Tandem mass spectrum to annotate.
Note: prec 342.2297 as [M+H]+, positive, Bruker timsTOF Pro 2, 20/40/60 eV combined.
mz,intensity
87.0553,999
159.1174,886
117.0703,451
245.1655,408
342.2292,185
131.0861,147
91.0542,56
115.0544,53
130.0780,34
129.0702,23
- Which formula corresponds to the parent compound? C19H27N5O
- What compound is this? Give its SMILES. CCc1nncn1CCNC(=O)NC(C)c1ccc2c(c1)CCCC2
